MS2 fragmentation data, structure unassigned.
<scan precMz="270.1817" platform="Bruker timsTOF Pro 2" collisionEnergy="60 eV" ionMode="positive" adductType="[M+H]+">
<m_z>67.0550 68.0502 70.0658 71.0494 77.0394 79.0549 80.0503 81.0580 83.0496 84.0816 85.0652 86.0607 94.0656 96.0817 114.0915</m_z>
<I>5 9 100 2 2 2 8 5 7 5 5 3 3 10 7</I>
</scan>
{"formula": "C13H23N3O3", "smiles": "CNC(=O)C1CCCN1C(=O)CNCC1CCCO1"}
